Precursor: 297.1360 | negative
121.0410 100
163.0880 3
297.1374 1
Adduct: [M-H]-
Candidate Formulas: C16H18N4O2 (+1.0 ppm), C13H22ClF3N2 (+3.1 ppm), C8H22N6O4S (+3.2 ppm), C11H19ClN8 (+3.9 ppm), C10H20F2N4O4 (-6.7 ppm); 27 CHNOPSFCl formulas within 10 ppm
Formula: C16H18N4O2
Groups: amide, aniline nitrogen, benzene ring, pyrimidine
Smiles: CN(C)c1ccc(C(=O)N2CCc3nc[nH]c(=O)c3C2)cc1
Instrument: Bruker timsTOF Pro 2
Collision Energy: 40 eV
Ccs: 179.6
